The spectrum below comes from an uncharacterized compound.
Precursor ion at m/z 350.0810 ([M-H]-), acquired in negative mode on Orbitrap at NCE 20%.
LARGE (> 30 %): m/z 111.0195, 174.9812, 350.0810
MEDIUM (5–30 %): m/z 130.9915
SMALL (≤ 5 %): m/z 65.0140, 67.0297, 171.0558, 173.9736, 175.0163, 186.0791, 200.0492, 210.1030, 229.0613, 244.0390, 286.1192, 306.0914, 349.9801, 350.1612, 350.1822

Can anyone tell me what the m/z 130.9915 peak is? C3H3N2O2S-. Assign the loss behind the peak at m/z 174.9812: C11H13NO. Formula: C15H17N3O5S. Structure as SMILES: COc1ccccc1CN(C1CC1)S(=O)(=O)c1[nH]ncc1C(=O)O.
